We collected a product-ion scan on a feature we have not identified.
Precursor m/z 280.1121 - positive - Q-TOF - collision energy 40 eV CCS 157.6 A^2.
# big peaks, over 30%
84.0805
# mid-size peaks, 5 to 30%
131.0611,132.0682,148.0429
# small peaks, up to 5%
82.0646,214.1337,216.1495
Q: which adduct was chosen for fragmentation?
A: [M+H]+
Q: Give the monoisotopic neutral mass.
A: 279.1041
Q: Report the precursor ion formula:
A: C13H18N3O2S+
Q: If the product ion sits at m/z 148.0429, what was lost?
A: C8H8N2
Q: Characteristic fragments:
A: 84.0805 = tetrahydropyridinium (piperidine type)
Q: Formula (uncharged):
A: C13H17N3O2S
Q: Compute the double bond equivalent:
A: 7
Q: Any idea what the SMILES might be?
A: Cc1nc2ccccc2n1S(=O)(=O)N1CCCCC1
